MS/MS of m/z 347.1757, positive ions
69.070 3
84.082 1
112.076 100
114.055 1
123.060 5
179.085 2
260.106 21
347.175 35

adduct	[M+H]+
candidate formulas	C15H27F4O2P (-0.2 ppm), C13H24FN6O2P (+0.5 ppm), C14H26N4O4S (+2.7 ppm), C13H28ClFN2O5 (+3.9 ppm), C15H27FN4S2 (+6.7 ppm); 55 CHNOPSFCl formulas within 10 ppm
formula	C14H26N4O4S
precursor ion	C14H27N4O4S+
fragments	260.106 C10H18N3O3S+, 123.060 C3H11N2OS+, 112.076 C6H10NO+
neutral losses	C4H9NO (morpholine) to 260.106
smiles	O=C(N1CCCCC1)N1CCN(S(=O)(=O)N2CCOCC2)CC1
instrument	Bruker timsTOF Pro 2
collision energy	20 eV
ccs	176.1
